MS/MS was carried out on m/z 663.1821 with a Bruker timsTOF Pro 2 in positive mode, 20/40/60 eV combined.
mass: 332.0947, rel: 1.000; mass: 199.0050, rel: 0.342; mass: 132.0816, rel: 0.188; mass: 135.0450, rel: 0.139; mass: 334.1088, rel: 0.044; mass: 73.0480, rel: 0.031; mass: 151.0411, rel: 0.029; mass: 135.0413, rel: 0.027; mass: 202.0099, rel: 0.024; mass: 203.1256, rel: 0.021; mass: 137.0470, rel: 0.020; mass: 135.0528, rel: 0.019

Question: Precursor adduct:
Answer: [2M+H]+
Question: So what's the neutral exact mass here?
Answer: 331.0878
Question: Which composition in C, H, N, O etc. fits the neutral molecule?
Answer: C17H17NO4S
Question: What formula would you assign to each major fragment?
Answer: 332.0947 C17H18NO4S+, 199.0050 C8H7O4S+, 135.0450 C8H7O2+, 132.0816 C9H10N+
Question: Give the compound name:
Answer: 2-(2,3-dihydro-1,4-benzodioxine-6-sulfonyl)-1,2,3,4-tetrahydroisoquinoline
Question: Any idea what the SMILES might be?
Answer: c1cc(S(=O)(=O)N2CCc3ccccc3C2)cc2c1OCCO2
